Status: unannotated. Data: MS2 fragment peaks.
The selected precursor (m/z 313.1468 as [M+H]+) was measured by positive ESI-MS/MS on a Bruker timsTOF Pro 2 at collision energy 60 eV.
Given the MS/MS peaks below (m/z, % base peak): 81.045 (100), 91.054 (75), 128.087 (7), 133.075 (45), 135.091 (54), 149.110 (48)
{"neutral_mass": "312.1409", "precursor_ion": "C17H21N4S+", "formula": "C17H20N4S", "rdbe": "10", "smiles": "n1c(CN2CCC(Cc3c[nH]cn3)CC2)sc2ccccc12"}
